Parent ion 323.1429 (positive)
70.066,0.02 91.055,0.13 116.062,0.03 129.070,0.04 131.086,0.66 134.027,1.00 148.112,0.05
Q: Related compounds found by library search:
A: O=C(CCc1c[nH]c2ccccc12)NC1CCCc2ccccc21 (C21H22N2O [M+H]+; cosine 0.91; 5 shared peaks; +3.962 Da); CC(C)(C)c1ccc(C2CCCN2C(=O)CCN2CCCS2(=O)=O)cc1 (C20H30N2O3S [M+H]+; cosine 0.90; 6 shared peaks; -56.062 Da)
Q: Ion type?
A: [M+H]+
Q: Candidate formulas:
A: C16H22N2O3S (+1.6 ppm), C12H21F2N4O2P (-4.3 ppm), C10H23N6O2PS (+4.8 ppm), C8H18F4N6O3 (-6.3 ppm); 45 CHNOPSFCl formulas within 10 ppm
Q: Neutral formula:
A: C16H22N2O3S
Q: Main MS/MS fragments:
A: 148.112 C10H14N+, 134.027 C4H8NO2S+, 131.086 C10H11+, 129.070 C10H9+, 91.055 C7H7+
Q: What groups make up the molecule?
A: amide, sulfonamide, benzene ring, pyrrolidine
Q: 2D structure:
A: O=C(CCN1CCCS1(=O)=O)N1CCCC1c1ccccc1
Q: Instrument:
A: Bruker timsTOF Pro 2
Q: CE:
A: 40 eV
Q: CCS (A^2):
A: 170.9
